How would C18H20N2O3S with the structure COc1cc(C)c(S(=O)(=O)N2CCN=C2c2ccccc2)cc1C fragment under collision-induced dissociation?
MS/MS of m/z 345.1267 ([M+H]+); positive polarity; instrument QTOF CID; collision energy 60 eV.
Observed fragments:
91.055 100, 77.039 54, 103.055 50, 79.055 44, 105.070 39, 135.081 38, 120.058 32
CCS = 175.0
